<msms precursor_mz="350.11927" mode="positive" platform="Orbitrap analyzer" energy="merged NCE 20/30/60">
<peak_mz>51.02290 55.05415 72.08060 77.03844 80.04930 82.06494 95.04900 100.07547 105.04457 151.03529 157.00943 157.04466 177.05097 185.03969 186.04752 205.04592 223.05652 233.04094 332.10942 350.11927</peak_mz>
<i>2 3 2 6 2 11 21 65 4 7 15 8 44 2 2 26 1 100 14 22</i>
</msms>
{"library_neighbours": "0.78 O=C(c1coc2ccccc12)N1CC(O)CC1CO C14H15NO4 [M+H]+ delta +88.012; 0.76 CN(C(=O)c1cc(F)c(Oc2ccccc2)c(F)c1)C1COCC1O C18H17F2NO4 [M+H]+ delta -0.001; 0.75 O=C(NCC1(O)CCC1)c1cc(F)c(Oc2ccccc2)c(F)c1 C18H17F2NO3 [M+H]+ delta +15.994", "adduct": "[M+H]+", "candidate_formulas": "C18H17F2NO4 (-1.6 ppm), C12H25ClFNO5S (-1.7 ppm), C10H19ClF3N5O3 (-2.5 ppm), C13H20F5NO2S (-4.3 ppm); 44 CHNOPSFCl formulas within 5 ppm", "formula": "C18H17F2NO4", "rdbe": "10", "smiles": "O=C(c1cc(F)c(Oc2ccccc2)c(F)c1)N1CC(O)CC1CO"}
